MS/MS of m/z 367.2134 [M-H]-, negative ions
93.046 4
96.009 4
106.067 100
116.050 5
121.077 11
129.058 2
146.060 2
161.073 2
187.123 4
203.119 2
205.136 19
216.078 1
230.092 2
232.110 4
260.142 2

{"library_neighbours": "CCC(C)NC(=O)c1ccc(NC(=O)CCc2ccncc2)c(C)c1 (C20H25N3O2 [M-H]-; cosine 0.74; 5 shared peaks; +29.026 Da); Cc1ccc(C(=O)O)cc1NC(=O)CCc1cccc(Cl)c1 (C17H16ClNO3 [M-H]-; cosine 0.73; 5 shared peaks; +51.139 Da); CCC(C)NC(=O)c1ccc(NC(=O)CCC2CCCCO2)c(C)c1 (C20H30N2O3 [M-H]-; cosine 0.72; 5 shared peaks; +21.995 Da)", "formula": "C21H28N4O2", "precursor_ion": "C21H27N4O2-", "fragments": "232.110 C12H14N3O2-; 205.136 C12H17N2O-; 121.077 C7H9N2-; 116.050 C8H6N-; 106.067 C7H8N-", "rdbe": "10", "smiles": "c12c(ncn1CC(=O)N(CCC)CC(=O)Nc1ccccc1C)CCCC2", "instrument": "Bruker timsTOF Pro 2", "collision_energy": "60 eV", "ccs": "196.3"}
